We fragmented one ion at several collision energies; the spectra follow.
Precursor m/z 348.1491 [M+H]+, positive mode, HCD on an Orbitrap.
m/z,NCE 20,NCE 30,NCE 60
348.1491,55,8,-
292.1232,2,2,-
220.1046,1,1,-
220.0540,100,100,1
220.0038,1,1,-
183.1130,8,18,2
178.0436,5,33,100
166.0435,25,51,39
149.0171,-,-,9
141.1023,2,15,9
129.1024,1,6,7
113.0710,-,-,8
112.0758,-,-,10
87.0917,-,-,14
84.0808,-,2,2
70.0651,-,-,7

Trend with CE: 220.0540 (C10H10N3OS+) dominant early, 178.0436 (C8H8N3S+) dominant late.
FORMULA: C16H21N5O2S
SMILES: s1cc(C)c2c(NCCC(=O)N3CCN(C(C)=O)CC3)ncnc12
NAME: 1-(4-acetylpiperazin-1-yl)-3-({5-methylthieno[2,3-d]pyrimidin-4-yl}amino)propan-1-one
